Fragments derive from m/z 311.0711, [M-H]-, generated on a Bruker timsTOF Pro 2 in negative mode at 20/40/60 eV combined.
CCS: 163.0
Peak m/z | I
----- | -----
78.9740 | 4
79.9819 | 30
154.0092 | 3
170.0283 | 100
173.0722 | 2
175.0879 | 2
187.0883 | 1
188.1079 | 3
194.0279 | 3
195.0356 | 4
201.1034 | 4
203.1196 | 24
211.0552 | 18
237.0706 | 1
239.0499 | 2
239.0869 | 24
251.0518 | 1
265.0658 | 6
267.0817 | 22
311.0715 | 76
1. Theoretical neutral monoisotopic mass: 312.0780
2. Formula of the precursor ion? C13H15N2O5S-
3. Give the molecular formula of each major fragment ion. 267.0817 C12H15N2O3S-, 265.0658 C12H13N2O3S-, 239.0869 C11H15N2O2S-, 211.0552 C9H11N2O2S-, 170.0283 C7H8NO2S-, 154.0092 C7H6O2S-, 79.9819 H2NO2S-, 78.9740 HNO2S-
4. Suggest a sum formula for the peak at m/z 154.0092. C7H6O2S-
5. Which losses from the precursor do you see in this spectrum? CO2 (carbon dioxide) to 267.0817; CH2O2 (formic acid (or H2O + CO)) to 265.0658
6. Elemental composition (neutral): C13H16N2O5S
7. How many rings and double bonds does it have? 7
8. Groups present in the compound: carboxylic acid; amide; sulfonamide; benzene ring; pyrrolidine
9. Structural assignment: Cc1cc(C(=O)N2CCCC2C(=O)O)ccc1S(N)(=O)=O
